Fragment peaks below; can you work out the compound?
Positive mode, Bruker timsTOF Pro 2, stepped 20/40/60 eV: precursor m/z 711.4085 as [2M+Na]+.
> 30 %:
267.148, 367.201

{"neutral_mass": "344.2100", "formula": "C20H28N2O3", "groups": "amide, carbamate, benzene ring", "smiles": "C1CCC1(CC(=O)NC1CCc2ccccc21)NC(=O)OC(C)(C)C"}
